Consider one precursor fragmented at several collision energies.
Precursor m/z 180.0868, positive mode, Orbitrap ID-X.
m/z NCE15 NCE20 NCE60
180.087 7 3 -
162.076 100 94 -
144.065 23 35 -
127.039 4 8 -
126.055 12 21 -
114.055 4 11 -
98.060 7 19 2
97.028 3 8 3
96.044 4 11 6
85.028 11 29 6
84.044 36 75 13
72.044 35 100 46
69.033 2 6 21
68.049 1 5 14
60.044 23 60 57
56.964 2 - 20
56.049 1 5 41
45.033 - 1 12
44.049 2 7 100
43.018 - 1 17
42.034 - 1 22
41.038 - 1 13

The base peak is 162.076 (C6H12NO4+) when the collision energy is low and 44.049 (C2H6N+) when it is high.
Precursor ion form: [M+H]+
What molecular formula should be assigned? C6H13NO5
Biosynthetic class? Carbohydrates; Aminosugars and aminoglycosides; Aminosugars
Give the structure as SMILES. NC(C=O)C(O)C(O)C(O)CO
What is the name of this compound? (2R,3R,4S,5R)-2-amino-3,4,5,6-tetrahydroxyhexanal
Reported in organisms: Escherichia coli
